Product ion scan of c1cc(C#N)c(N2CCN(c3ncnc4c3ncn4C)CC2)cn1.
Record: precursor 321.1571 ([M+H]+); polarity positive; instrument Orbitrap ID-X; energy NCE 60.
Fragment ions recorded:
strong (>30%): 176.093
medium (5-30%): 44.049 119.060 133.051 135.066 146.071 149.082 202.109
